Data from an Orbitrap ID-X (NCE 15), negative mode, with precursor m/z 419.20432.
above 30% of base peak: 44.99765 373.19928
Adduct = [M+HCOO]-
Candidate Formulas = C14H30F3N4O2P (+0.7 ppm), C23H28F2O2 (+1.0 ppm), C18H26N6O3 (-1.4 ppm), C17H30N2O7 (+2.2 ppm); 31 CHNOPSFCl formulas within 5 ppm
Formula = C18H26N6O3
Neutral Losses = CH2O2 (formic acid from the adduct) to 373.19928
Smiles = CCOc1cc(NCC2CC(=O)N(CCOC)C2c2cnn(C)c2)ncn1
